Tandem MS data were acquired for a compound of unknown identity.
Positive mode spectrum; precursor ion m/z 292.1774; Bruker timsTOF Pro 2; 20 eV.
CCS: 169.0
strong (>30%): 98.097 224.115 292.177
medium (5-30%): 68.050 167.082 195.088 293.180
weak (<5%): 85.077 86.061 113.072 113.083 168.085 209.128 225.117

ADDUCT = [M+H]+
NEUTRAL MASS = 291.1695
PRECURSOR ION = C14H22N5O2+
FRAGMENTS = 224.115 C9H14N5O2+; 209.128 C11H17N2O2+; 195.088 C8H11N4O2+; 167.082 C8H11N2O2+; 98.097 C6H12N+; 86.061 C4H8NO+; 85.077 C4H9N2+; 68.050 C4H6N+
FORMULA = C14H21N5O2
RDBE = 7
GROUPS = amide, lactam
NAME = 1-cyclopentyl-N-[(1-methyl-1H-1,2,3-triazol-5-yl)methyl]-5-oxopyrrolidine-3-carboxamide
SMILES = Cn1nncc1CNC(=O)C1CC(=O)N(C2CCCC2)C1
